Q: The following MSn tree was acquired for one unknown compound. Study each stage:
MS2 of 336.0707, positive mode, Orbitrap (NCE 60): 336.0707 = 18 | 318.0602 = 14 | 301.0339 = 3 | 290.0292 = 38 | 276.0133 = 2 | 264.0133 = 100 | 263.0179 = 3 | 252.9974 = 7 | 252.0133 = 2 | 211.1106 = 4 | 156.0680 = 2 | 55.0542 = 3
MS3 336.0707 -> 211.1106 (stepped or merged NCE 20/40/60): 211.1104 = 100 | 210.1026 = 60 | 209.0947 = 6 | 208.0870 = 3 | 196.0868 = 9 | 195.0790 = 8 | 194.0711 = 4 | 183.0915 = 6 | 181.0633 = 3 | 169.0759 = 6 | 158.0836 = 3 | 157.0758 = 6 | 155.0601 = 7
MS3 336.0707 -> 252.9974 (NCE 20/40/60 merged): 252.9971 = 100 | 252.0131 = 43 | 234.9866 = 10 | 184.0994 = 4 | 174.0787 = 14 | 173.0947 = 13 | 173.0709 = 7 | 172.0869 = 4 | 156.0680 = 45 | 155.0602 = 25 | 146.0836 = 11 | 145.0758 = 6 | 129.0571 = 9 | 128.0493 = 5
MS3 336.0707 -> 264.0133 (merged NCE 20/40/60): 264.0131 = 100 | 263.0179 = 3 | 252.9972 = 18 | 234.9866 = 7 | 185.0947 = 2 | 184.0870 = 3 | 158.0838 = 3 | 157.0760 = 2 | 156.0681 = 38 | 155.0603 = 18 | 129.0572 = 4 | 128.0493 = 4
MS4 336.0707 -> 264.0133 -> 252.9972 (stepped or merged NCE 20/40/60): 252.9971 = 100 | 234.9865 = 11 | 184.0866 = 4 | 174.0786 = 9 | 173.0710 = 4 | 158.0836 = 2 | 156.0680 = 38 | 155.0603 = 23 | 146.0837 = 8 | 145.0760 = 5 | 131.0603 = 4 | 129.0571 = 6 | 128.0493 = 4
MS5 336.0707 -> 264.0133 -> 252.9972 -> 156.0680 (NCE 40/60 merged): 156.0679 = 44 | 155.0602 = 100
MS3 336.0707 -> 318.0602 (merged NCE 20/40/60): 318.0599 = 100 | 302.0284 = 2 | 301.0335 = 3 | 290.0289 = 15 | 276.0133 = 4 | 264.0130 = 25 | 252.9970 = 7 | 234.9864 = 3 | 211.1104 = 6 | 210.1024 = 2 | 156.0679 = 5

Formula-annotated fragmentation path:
C15H19BrN3O+ -(C4H8O)-> C11H11BrN3+
C15H19BrN3O+ -(H2O)-> C15H17BrN3+
- Precursor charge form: [M+H]+
- Formula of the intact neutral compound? C15H18BrN3O
- Propose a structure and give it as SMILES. Cc1nc2nc(N3CCC(O)CC3)ccc2c(C)c1Br
